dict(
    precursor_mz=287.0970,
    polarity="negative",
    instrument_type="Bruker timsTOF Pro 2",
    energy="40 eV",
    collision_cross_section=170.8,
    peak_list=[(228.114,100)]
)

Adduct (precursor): [M-H]-. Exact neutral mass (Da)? 288.1045. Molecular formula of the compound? C14H16N4OS. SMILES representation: O=C(CN1CCCC1c1ccccc1)Nc1nncs1.
